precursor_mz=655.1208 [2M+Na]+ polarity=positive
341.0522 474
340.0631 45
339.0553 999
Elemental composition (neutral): C13H17ClN2O3S
Formula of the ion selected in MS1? C26H34Cl2N4NaO6S2+
Which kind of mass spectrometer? Bruker timsTOF Pro 2
CE: 20 eV
CCS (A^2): 238.8
